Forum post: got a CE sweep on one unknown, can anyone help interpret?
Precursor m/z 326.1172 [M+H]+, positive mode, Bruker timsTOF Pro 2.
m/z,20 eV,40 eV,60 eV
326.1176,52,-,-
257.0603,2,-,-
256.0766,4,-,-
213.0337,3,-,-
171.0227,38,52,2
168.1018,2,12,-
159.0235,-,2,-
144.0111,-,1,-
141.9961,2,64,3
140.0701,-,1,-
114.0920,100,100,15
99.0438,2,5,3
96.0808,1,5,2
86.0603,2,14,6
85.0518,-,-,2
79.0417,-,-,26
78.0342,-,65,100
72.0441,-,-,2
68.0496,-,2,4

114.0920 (C6H12NO+) is most intense at low collision energy but is overtaken by 78.0342 (C5H4N+) at high collision energy.
Give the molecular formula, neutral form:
C14H19N3O4S
Q: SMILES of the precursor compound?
O=C(CCNS(=O)(=O)c1cccnc1)N1CCOCC12CC2
